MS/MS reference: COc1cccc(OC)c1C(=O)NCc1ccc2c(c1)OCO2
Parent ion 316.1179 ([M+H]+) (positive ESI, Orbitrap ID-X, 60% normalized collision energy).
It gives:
Big peaks [> 30 %]: 135.044 | Mid-size peaks [5–30 %]: 165.055,79.054 | Small peaks [≤ 5 %]: 105.033,95.049
